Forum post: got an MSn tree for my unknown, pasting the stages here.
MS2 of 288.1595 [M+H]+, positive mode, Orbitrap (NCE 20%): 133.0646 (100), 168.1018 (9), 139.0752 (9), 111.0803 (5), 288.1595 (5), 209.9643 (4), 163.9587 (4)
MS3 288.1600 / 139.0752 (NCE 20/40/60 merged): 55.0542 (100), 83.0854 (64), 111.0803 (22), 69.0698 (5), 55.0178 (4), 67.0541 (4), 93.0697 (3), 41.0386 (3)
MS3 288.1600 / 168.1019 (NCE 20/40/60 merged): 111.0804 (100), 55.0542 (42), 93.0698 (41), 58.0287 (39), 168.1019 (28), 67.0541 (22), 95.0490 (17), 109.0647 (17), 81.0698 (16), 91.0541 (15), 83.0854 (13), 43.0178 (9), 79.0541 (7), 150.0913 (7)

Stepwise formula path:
C17H22NO3+, minus C9H11NO gives C8H11O2+
C17H22NO3+, minus C8H8O gives C9H14NO2+
- Elemental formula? C17H21NO3
- Give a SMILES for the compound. O=C(NCc1cccc2c1OCC2)C12CCCC1OCC2
